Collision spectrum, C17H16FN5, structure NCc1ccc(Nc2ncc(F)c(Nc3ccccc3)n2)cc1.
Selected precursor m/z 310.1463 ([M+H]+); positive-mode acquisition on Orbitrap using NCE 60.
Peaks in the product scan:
> 30 %: 94.065,161.051,163.067,188.062,236.075,264.094,281.121,293.121.
